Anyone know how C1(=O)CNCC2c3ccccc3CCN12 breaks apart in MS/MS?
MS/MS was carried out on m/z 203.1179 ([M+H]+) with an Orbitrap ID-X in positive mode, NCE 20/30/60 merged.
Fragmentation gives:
mz,intensity
44.049,11
105.070,8
129.070,10
132.081,100
144.081,7
174.092,37
175.123,50
203.118,65
